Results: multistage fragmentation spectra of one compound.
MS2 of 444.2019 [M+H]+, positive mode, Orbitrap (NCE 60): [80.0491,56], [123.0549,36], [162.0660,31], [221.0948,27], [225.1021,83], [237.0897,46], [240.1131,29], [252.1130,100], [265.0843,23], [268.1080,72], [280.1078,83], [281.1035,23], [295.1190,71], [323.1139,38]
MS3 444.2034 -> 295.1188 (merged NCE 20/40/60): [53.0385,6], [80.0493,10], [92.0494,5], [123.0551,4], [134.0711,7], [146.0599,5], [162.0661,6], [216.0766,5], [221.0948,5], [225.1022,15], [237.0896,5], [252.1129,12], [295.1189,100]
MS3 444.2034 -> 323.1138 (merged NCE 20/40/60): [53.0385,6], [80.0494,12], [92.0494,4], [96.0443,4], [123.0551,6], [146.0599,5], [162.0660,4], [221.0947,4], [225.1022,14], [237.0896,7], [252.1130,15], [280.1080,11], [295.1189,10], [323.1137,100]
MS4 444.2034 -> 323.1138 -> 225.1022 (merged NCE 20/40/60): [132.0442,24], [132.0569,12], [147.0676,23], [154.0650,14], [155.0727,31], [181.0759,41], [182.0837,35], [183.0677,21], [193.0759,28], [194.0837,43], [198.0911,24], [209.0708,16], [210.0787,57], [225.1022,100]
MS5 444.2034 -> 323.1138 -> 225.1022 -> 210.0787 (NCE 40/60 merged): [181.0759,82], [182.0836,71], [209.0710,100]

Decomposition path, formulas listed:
C25H26N5O3+ -(C9H11NO)-> C16H15N4O2+
C25H26N5O3+ -(C8H11N)-> C17H15N4O3+
FORMULA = C25H25N5O3
SMILES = COc1ccc(-c2cc3nc4c(c(=O)n3[nH]2)CCN(C(=O)Nc2ccc(C)cc2C)C4)cc1
